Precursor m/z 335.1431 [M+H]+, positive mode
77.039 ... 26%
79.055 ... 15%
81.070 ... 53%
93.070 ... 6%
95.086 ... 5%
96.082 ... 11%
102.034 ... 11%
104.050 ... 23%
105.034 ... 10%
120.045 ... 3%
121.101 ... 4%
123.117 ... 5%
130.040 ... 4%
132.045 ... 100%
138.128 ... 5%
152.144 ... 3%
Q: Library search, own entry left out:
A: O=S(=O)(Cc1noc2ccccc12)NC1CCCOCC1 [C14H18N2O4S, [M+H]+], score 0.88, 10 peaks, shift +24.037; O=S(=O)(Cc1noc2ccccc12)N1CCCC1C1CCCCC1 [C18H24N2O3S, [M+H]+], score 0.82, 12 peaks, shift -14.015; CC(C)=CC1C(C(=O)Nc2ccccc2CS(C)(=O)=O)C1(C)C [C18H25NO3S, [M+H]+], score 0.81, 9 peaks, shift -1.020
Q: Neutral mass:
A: 334.1351
Q: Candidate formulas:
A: C8H24FN6O3PS (+1.8 ppm), C17H22N2O3S (+2.1 ppm), C11H24F2N2O5S (-4.7 ppm); 63 CHNOPSFCl formulas within 10 ppm
Q: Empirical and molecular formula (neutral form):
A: C17H22N2O3S
Q: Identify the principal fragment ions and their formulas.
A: 132.045 C8H6NO+, 104.050 C7H6N+, 81.070 C6H9+, 79.055 C6H7+, 77.039 C6H5+
Q: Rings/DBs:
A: 8
Q: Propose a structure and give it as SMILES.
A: O=S(=O)(Cc1noc2ccccc12)N1CCCC1C1CCCC1
Q: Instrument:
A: Bruker timsTOF Pro 2
Q: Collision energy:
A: 40 eV
Q: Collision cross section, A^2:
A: 172.5
